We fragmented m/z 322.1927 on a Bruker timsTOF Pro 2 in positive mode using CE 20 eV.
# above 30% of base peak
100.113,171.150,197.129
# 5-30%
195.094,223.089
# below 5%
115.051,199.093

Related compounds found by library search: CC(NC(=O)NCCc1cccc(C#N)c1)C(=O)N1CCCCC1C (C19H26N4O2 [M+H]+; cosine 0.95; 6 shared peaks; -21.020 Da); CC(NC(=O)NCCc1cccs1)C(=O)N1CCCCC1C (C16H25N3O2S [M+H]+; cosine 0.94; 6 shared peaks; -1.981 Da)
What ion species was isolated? [M+H]+
If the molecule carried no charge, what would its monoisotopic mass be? 321.1853
Q: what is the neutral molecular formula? C17H24FN3O2
Name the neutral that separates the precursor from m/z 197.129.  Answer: C7H8FN
Translate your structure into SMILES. CC(NC(=O)NCc1cccc(F)c1)C(=O)N1CCCCC1C
State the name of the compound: 3-[(3-fluorophenyl)methyl]-1-[1-(2-methylpiperidin-1-yl)-1-oxopropan-2-yl]urea
